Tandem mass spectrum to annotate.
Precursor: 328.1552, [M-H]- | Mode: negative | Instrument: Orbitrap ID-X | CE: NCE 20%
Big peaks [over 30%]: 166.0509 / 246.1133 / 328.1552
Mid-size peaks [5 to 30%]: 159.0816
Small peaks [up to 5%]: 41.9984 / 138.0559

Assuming [M-H]-, subtracting the adduct gives 328.1552 + 1.0073 = 329.1625 Da for the neutral.
Accurate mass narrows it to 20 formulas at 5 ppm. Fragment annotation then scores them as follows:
C17H25F2NOS 0.0 ppm, 96%
C19H23NO4 -0.7 ppm, 100%
C13H24N5O3P +2.4 ppm, 100%
C14H26F3NO2S -3.5 ppm, 89%
C12H20FN7O3 +4.0 ppm, 100%
Result: C19H23NO4 (-0.7 ppm, RDBE 9). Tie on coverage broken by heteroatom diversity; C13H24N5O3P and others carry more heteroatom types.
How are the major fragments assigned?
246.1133 C14H16NO3-, loss of C5H6O
166.0509 C8H8NO3-, loss of C11H14O
159.0816 C11H11O-, loss of C8H11NO3
138.0559 C7H8NO2-, loss of C12H14O2
41.9984 CNO-, loss of C18H22O3; cyanate
Observed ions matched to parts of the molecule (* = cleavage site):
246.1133 *C(O)CNC(=O)C1(c2ccccc2)CCOCC1
166.0509 *C(=O)NCC(O)c1ccc(C)o1
159.0816 *C1(c2ccccc2)CCOCC1
138.0559 *NCC(O)c1ccc(C)o1
This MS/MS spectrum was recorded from Cc1ccc(C(O)CNC(=O)C2(c3ccccc3)CCOCC2)o1, which has the formula C19H23NO4.
